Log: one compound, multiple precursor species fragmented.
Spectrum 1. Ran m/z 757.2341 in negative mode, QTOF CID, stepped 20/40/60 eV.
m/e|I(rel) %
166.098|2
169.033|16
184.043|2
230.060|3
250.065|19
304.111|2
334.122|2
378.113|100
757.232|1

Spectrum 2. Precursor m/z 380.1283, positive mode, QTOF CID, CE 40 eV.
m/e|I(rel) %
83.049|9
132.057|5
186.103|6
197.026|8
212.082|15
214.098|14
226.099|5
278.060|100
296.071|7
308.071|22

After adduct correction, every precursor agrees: 379.1207 from 757.2341 as [2M-H]-, 379.1210 from 380.1283 as [M+H]+.
{"formula": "C17H21N3O5S", "fragments": "from the [2M-H]- precursor, 378.113 C17H20N3O5S-; 230.060 C8H12N3O3S-", "smiles": "C(C)c1ccc(S(=O)(=O)Nc2ccn(C3CCOCC3)n2)cc1C(=O)O"}
